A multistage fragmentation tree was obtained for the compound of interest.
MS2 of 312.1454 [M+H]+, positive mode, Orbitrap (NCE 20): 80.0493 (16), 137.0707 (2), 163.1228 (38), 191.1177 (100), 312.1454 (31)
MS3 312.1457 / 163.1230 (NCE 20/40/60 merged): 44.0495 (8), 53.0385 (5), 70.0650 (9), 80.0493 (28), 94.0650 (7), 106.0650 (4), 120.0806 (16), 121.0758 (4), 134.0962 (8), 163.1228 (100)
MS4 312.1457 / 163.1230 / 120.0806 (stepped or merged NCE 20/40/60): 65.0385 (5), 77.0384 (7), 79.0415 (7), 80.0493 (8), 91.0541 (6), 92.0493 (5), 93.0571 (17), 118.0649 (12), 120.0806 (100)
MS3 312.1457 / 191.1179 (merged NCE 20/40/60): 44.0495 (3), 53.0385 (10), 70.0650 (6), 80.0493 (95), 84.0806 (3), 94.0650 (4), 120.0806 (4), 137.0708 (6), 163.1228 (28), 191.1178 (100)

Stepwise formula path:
C16H18N5O2+, minus C6H3N3O2 gives C10H15N2+, minus C2H5N gives C8H10N+
C16H18N5O2+, minus C5H3N3O gives C11H15N2O+
1. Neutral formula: C16H17N5O2
2. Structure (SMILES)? O=C(Cn1cccc1)N1CCCC(Oc2nccnc2C#N)C1
